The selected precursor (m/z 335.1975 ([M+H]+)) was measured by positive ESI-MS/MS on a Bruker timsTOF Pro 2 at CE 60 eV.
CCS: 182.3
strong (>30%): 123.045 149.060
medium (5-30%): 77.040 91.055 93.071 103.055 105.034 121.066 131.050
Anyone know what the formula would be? C18H26N2O4
Annotated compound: N-[(2,3-dihydro-1,4-benzodioxin-6-yl)methyl]-3-(2-methylpropyl)morpholine-4-carboxamide
Molecular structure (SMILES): CC(C)CC1COCCN1C(=O)NCc1ccc2c(c1)OCCO2
